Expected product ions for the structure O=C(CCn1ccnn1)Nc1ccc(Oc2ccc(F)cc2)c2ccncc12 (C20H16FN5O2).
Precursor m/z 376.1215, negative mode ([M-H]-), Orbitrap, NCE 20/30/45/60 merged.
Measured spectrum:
68.0249 100% | 158.0480 2% | 185.0349 17% | 212.0584 11% | 307.0884 2% | 376.1215 79%
